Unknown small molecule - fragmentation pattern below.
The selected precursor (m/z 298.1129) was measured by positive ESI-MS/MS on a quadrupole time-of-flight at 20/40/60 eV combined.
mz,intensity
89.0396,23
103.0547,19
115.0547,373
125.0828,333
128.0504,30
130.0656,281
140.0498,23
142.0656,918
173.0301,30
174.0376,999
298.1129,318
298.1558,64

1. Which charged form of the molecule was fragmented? [M+H]+
2. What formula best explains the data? C15H15N5S
3. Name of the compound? 4-cyclopropyl-5-{[(quinolin-3-yl)methyl]sulfanyl}-4H-1,2,4-triazol-3-amine
4. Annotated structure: Nc1nnc(SCc2cnc3ccccc3c2)n1C1CC1
